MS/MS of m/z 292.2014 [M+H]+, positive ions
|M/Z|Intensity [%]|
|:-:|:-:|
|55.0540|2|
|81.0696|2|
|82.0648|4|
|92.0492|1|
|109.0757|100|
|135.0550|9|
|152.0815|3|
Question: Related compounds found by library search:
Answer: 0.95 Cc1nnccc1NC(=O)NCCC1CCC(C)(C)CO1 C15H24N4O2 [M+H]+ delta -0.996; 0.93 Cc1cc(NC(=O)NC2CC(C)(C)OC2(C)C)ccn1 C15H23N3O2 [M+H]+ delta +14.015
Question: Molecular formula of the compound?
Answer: C16H25N3O2
Question: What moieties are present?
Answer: alcohol, urea, pyridine
Question: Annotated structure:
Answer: Cc1cnccc1NC(=O)NC(C)(CO)C1CCCCC1
Question: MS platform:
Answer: Orbitrap ID-X
Question: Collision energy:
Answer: NCE 60%
